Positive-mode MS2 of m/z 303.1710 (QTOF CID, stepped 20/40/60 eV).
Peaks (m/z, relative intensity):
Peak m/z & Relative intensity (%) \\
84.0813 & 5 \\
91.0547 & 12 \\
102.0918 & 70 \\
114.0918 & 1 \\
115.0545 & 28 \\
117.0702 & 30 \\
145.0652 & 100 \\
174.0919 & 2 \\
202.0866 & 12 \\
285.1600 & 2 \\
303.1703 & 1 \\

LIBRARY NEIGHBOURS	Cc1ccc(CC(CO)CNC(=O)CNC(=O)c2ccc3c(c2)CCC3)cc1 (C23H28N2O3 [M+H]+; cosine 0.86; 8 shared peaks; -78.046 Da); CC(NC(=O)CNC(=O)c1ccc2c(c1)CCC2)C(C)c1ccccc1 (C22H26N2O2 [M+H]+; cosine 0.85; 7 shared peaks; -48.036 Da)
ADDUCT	[M+H]+
CANDIDATE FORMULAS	C17H22N2O3 (+2.3 ppm), C13H26F3O2P (+4.9 ppm), C17H22F4 (-6.8 ppm); 21 CHNOPSFCl formulas within 10 ppm
FORMULA	C17H22N2O3
PRECURSOR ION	C17H23N2O3+
NAME	N-{2-[3-(hydroxymethyl)pyrrolidin-1-yl]-2-oxoethyl}-2,3-dihydro-1H-indene-5-carboxamide
SMILES	O=C(CNC(=O)c1ccc2c(c1)CCC2)N1CCC(CO)C1
